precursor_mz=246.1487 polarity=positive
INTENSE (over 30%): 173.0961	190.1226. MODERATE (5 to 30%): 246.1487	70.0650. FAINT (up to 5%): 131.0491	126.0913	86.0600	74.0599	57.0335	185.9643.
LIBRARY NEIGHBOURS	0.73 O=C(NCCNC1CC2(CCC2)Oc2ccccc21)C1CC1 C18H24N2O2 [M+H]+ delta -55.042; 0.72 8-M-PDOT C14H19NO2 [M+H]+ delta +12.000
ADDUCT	[M+H]+
CANDIDATE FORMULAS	C15H19NO2 (-0.6 ppm), C10H20ClN5 (+2.9 ppm), C8H19N7S (-3.4 ppm), C10H19F4NO (+4.7 ppm)
FORMULA	C15H19NO2
FRAGMENTS	190.1226 C12H16NO+, 173.0961 C12H13O+, 70.0650 C4H8N+
NAME	Tasimelteon
SMILES	CCC(=O)NCC1CC1c1cccc2c1CCO2
INSTRUMENT	Orbitrap ID-X
COLLISION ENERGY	NCE 15
